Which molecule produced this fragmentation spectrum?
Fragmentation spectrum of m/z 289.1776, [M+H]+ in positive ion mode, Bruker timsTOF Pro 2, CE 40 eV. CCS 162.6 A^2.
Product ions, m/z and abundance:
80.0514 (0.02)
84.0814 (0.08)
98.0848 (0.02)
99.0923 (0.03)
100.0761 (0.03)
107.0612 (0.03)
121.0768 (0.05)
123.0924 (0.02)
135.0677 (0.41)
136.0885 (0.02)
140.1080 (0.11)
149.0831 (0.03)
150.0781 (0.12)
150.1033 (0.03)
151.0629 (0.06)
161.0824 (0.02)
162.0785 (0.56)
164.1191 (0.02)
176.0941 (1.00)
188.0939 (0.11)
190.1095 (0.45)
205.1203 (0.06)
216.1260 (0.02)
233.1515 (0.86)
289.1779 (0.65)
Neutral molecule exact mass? 288.1699
Precursor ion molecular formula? C14H21N6O+
Give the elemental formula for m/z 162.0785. C7H8N5+
Empirical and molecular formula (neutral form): C14H20N6O
Which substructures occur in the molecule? amide; aniline nitrogen
Candidate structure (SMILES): CCC(=O)N1CCCN(c2ccc3nnc(C)n3n2)CC1
